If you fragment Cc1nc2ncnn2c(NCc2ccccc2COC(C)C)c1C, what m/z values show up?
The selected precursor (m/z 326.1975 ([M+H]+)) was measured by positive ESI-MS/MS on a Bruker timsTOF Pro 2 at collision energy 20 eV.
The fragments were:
93.0700: 5 C7H9+
105.0705: 4 C8H9+
121.0654: 27 C8H9O+
164.0943: 4 C7H10N5+
266.1408: 60 C15H16N5+
326.1984: 100 C18H24N5O+
